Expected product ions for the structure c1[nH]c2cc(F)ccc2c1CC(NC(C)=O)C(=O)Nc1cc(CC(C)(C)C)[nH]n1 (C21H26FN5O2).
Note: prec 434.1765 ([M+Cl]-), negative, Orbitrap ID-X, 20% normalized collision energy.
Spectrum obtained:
251.1506 7
304.1771 3
398.1994 100
